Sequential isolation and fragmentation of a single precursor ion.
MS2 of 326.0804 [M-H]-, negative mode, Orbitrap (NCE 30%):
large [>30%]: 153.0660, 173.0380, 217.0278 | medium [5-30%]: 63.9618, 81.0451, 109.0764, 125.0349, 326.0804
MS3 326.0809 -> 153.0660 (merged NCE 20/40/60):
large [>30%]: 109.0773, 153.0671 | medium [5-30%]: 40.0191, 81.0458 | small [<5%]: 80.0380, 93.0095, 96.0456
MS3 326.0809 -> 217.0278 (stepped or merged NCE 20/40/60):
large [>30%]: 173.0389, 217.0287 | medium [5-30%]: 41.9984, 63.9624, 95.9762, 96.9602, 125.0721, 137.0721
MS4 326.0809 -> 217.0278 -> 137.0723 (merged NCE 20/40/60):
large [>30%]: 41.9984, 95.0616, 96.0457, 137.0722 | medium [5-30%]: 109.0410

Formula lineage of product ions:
C13H16N3O5S- -(C6H7NO3S)-> C7H9N2O2-
C13H16N3O5S- -(C6H7NO)-> C7H9N2O4S- -(O3S)-> C7H9N2O-
{"formula": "C13H17N3O5S", "smiles": "CCN1C=C(C(=O)OCc2c(C)noc2C)C(C)=NS1(=O)=O", "name": "(3,5-DIMETHYL-4-ISOXAZOLYL)METHYL 2-ETHYL-5-METHYL-2H-1,2,6-THIADIAZINE-4-CARBOXYLATE 1,1-DIOXIDE"}
